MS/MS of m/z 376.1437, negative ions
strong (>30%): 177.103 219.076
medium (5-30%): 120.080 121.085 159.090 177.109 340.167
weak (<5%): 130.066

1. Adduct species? [M+Cl]-
2. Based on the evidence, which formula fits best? C19H23N3O3
3. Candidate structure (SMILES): COc1cccc(CNC(=O)NCC(=O)Nc2c(C)cccc2C)c1
4. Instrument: Bruker timsTOF Pro 2
5. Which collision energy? 20/40/60 eV combined
6. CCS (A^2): 183.3
